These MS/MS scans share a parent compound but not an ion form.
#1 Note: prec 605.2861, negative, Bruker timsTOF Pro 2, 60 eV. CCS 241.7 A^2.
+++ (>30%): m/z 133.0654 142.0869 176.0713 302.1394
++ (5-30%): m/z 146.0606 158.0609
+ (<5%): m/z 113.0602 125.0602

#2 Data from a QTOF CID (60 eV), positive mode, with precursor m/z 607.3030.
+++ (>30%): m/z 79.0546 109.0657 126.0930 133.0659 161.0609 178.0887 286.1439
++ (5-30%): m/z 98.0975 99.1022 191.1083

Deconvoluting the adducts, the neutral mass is 303.1467 from 605.2861 as [2M-H]-, 303.1479 from 607.3030 as [2M+H]+.
Q: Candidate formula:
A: C17H21NO4
Q: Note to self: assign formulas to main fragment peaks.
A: from the [2M+H]+ precursor, 178.0887 C10H12NO2+; 161.0609 C10H9O2+; 133.0659 C9H9O+; 126.0930 C7H12NO+; 109.0657 C7H9O+
Q: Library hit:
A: 2-(cyclopropylmethyl)-3-[(3,4-dihydro-2H-1-benzopyran-3-yl)formamido]propanoic acid
Q: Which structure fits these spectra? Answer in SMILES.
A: O=C(O)C(CNC(=O)C1COc2ccccc2C1)CC1CC1
